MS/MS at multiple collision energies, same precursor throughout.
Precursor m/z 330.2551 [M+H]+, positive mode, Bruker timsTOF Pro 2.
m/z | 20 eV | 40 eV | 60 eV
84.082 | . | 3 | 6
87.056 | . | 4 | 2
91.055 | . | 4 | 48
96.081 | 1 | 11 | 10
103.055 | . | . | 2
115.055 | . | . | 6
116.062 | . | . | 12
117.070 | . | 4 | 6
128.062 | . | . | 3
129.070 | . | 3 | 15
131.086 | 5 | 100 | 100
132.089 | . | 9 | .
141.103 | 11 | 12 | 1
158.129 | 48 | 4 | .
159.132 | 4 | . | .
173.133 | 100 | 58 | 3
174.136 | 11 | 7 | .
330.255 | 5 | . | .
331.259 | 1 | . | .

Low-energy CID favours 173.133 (C13H17+), whereas high-energy CID favours 131.086 (C10H11+).
Q: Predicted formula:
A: C20H31N3O
Q: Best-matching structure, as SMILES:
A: CC(C)c1ccc2c(c1)C(NC1CCN(CC(N)=O)CC1)CCC2
Q: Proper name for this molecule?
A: 2-(4-{[7-(propan-2-yl)-1,2,3,4-tetrahydronaphthalen-1-yl]amino}piperidin-1-yl)acetamide
